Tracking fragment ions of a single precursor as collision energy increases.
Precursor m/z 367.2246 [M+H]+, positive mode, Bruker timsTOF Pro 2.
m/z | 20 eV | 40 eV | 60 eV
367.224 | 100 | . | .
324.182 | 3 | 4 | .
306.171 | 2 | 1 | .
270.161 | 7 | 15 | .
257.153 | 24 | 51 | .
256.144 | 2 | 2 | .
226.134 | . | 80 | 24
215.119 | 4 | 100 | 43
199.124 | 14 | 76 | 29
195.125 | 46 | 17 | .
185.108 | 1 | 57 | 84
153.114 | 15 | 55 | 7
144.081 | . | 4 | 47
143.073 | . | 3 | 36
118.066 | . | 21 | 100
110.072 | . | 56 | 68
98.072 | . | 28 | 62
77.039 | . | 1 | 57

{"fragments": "270.161 C16H20N3O+, 257.153 C13H17N6+, 226.134 C14H16N3+, 215.119 C13H15N2O+, 199.124 C13H15N2+, 195.125 C9H15N4O+, 185.108 C12H13N2+, 153.114 C7H13N4+", "formula": "C20H26N6O", "smiles": "C1(c2c(C)nn(-c3ccccc3)c2C)COCCN1Cc1n[nH]c(CC)n1"}
